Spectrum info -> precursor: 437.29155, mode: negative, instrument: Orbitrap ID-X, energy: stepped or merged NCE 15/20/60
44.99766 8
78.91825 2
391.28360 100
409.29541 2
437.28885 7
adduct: [M+HCOO]-
formula: C24H40O4
fragments: 391.28360 C24H39O4-; 44.99766 CHO2-
np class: Terpenoids; Steroids
smiles: CC(CCC(=O)O)C1CCC2C3C(O)CC4CC(O)CCC4(C)C3CCC12C
reported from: Homo sapiens
